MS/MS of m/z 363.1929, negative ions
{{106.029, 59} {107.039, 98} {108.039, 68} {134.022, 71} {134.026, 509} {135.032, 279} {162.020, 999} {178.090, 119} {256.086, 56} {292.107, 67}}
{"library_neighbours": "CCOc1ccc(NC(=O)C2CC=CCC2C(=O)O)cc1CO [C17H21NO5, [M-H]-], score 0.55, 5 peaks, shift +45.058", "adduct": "[M-H]-", "formula": "C19H28N2O5", "smiles": "CC(C)C(NC(=O)CN1CC(O)CC1CO)c1ccc2c(c1)OCCO2", "instrument": "Bruker timsTOF Pro 2", "collision_energy": "60 eV", "ccs": "190.5"}
